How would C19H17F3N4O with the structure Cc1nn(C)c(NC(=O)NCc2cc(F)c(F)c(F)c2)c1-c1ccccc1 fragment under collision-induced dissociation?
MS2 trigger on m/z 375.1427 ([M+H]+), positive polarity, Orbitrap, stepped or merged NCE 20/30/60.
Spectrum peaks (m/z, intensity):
major [over 30%]: 188.118	214.098	375.143 | moderate [5 to 30%]: 83.024	118.065	120.081	130.065	132.068	144.081	156.068	157.076	171.092	173.095 | minor [up to 5%]: 106.065	145.076	147.092
